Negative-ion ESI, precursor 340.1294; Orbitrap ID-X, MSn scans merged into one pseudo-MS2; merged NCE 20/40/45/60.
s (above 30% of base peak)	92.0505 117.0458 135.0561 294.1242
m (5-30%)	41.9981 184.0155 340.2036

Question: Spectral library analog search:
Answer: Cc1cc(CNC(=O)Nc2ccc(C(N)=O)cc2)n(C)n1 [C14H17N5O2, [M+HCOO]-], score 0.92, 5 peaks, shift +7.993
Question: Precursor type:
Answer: [M+HCOO]-
Question: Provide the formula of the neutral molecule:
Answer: C17H17N3O2
Question: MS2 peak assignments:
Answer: 294.1242 C17H16N3O2-, 135.0561 C7H7N2O-, 117.0458 C7H5N2-, 92.0505 C6H6N-, 41.9981 CNO-
Question: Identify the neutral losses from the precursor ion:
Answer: CH2O2 (formic acid from the adduct) to 294.1242
Question: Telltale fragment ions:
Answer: 41.9981 = cyanate
Question: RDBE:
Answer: 11
Question: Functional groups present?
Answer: amide, urea, benzene ring
Question: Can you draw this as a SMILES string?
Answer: NC(=O)c1ccc(NC(=O)N2CCc3ccccc3C2)cc1
